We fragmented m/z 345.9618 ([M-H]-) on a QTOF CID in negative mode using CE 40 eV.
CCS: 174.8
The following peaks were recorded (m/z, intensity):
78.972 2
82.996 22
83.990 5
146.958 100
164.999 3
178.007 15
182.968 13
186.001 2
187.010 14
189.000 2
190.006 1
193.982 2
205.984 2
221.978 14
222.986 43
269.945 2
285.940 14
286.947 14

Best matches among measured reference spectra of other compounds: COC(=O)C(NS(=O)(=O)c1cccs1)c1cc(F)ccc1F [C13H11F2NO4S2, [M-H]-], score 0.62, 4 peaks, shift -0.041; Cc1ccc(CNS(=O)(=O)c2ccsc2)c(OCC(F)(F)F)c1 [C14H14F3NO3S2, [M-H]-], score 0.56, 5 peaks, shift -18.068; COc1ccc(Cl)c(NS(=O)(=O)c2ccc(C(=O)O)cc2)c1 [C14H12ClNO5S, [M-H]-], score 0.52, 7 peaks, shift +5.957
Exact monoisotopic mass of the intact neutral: 346.9689
Predicted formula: C12H10ClNO5S2
Main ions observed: 286.947 C10H6ClNO3S2-; 285.940 C10H5ClNO3S2-; 164.999 C8H4ClNO-; 146.958 C4H3O2S2-; 82.996 C4H3S-
Deduced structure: c1cc(OC)c(NS(=O)(=O)c2ccsc2)c(C(=O)O)c1Cl
Annotated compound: 6-chloro-3-methoxy-2-(thiophene-3-sulfonamido)benzoic acid
